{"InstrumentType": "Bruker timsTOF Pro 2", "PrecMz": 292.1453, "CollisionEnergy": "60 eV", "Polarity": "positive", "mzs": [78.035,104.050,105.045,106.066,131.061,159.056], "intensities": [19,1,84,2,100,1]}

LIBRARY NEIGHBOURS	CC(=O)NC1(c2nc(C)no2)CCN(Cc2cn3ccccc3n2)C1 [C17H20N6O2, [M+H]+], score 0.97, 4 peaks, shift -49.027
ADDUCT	[M+H]+
FORMULA	C18H17N3O
FRAGMENTS	131.061 C8H7N2+
GROUPS	amide; benzene ring; pyridine; imidazole
SMILES	O=C(Cc1cn2ccccc2n1)Nc1ccc2c(c1)CCC2
NAME	N-(2,3-dihydro-1H-inden-5-yl)-2-{imidazo[1,2-a]pyridin-2-yl}acetamide
